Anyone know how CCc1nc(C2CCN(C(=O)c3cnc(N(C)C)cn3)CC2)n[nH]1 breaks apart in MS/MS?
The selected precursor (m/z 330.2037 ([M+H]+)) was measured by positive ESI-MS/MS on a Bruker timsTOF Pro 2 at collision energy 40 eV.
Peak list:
large	95.061 [C5H7N2+],122.072 [C6H8N3+],150.067 [C7H8N3O+]
medium	80.038 [C4H4N2+]
Ion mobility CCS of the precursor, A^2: 182.2
